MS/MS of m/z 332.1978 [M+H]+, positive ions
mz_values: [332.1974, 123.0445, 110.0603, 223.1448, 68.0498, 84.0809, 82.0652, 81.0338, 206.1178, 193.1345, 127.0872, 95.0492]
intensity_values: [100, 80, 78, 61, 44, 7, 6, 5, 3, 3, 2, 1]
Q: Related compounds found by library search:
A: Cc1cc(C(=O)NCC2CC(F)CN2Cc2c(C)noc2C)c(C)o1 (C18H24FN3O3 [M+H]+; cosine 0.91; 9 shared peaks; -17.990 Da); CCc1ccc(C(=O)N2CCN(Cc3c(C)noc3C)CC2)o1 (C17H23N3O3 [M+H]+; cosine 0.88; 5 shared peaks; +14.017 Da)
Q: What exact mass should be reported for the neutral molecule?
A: 331.1896
Q: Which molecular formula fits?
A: C18H25N3O3
Q: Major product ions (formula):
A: 223.1448 C12H19N2O2+; 123.0445 C7H7O2+; 110.0603 C6H8NO+; 84.0809 C5H10N+; 68.0498 C4H6N+
Q: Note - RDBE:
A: 8
Q: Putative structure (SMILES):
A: Cc1cc(C(=O)NC2CCN(Cc3c(C)noc3C)CC2)c(C)o1
Q: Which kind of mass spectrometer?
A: Bruker timsTOF Pro 2
Q: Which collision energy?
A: stepped 20/40/60 eV
Q: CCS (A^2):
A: 181.9
